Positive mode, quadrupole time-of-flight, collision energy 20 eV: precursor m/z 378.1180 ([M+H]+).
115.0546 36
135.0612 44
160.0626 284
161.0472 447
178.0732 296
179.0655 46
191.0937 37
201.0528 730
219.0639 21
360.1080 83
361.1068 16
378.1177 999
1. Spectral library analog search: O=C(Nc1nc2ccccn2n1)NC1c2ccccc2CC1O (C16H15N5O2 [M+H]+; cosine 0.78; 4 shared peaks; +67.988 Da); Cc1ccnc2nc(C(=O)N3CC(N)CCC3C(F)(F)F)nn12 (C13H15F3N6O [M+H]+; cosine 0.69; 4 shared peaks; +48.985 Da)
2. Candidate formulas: C17H14F3N5O2 (+2.0 ppm), C19H21ClFN3S (-5.7 ppm), C9H22Cl2FN9S (+7.2 ppm), C16H20N5O2PS (+8.5 ppm); 120 CHNOPSFCl formulas within 10 ppm
3. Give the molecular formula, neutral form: C17H14F3N5O2
4. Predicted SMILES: Cn1nnc2c(C(=O)NC3(c4ccc(OC(F)(F)F)cc4)CC3)ccnc21
